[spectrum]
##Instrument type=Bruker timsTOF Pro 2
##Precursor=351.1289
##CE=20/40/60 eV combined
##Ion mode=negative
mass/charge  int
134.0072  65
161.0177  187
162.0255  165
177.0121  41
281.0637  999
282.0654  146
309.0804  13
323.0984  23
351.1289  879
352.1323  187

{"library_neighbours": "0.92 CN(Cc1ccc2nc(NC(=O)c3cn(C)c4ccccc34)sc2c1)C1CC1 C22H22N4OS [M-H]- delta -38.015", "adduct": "[M-H]-", "formula": "C19H20N4OS", "precursor_ion": "C19H19N4OS-", "smiles": "Cc1cnccc1C(=O)Nc1nc2ccc(CN(C)C3CC3)cc2s1"}
